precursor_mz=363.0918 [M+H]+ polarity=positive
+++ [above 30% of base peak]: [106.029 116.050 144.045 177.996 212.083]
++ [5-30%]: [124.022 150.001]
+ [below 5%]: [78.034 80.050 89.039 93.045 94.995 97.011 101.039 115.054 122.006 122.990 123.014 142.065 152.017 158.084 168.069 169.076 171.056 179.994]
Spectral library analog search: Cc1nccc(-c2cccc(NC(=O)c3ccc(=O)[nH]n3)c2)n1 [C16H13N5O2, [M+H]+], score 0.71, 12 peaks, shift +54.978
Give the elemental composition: C19H14N4O2S
Fragmentation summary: 212.083 C12H10N3O+; 177.996 C8H4NO2S+; 150.001 C7H4NOS+; 124.022 C6H6NS+; 123.014 C6H5NS+
2D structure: Cc1nccc(-c2cccc(NC(=O)c3csc(-c4ccco4)n3)c2)n1
Which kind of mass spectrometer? Bruker timsTOF Pro 2
Energy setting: 60 eV
Collision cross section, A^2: 196.1
